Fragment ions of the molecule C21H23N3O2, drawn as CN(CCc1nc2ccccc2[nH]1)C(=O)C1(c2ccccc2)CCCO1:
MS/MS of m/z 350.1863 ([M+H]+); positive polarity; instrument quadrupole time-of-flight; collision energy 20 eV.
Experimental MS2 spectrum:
m/z 105.034; intensity 25; ann C7H5O+
m/z 133.076; intensity 39; ann C8H9N2+
m/z 145.077; intensity 234; ann C9H9N2+
m/z 147.081; intensity 823; ann C10H11O+
m/z 176.119; intensity 368; ann C10H14N3+
m/z 350.187; intensity 1000; ann C21H24N3O2+
CCS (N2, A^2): 182.5
